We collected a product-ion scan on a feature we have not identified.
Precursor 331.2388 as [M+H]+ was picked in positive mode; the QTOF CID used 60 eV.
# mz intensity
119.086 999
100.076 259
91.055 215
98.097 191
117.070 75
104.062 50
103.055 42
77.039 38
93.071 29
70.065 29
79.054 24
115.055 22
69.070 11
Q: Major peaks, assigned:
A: 119.086 C9H11+; 100.076 C5H10NO+; 91.055 C7H7+
Q: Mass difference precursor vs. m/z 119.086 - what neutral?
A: C11H20N2O2
Q: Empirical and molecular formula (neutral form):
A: C20H30N2O2
Q: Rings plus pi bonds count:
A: 7
Q: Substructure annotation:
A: amide; tertiary amine; benzene ring; piperidine; morpholine
Q: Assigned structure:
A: Cc1ccc(C)c(CC(=O)N2CCCC(CN3CCOCC3)C2)c1
